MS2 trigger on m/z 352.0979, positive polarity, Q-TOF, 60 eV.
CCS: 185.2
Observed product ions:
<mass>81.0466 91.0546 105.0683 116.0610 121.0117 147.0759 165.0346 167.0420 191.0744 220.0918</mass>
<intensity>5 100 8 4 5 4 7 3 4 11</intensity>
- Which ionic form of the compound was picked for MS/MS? [M+Na]+
- What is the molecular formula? C18H19NO3S
- Can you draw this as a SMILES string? Cc1ccsc1C1CC1C(=O)NC(Cc1ccccc1)C(=O)O
- Identify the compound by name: (2R)-2-{[2-(3-methylthiophen-2-yl)cyclopropyl]formamido}-3-phenylpropanoic acid
